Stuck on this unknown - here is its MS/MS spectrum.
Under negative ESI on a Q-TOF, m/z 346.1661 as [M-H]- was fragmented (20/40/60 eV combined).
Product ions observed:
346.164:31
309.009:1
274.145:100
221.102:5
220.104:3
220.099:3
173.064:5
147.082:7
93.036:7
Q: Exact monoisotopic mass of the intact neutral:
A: 347.1733
Q: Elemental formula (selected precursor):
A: C19H24NO5-
Q: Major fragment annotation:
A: 274.145 C16H20NO3-, 147.082 C10H11O-, 93.036 C6H5O-
Q: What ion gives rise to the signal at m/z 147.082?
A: C10H11O-
Q: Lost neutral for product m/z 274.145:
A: C3H4O2
Q: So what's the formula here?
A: C19H25NO5
Q: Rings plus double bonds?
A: 8
Q: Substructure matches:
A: carboxylic acid, amide, benzene ring
Q: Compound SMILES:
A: C1CC(N(CCC(=O)O)C(=O)c2ccccc2OCC2CC2)CCO1
Q: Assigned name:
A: 3-{1-[2-(cyclopropylmethoxy)phenyl]-N-(oxan-4-yl)formamido}propanoic acid
